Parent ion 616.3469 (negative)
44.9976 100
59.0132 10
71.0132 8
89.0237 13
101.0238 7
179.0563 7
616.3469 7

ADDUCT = [M+HCOO]-
FORMULA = C33H49NO7
PRECURSOR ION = C34H50NO9-
FRAGMENTS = 89.0237 C3H5O3-, 59.0132 C2H3O2-, 44.9976 CHO2-
CLASS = Fluorenes
NAME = Veratrosine
SMILES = Cc1c(C(C)C2NCC(C)CC2O)ccc2c1CC1C2CC=C2CC(OC3OC(CO)C(O)C(O)C3O)CCC21C
MAIN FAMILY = Melanthiaceae
INSTRUMENT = Orbitrap ID-X
COLLISION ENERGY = NCE 20/30/60 merged
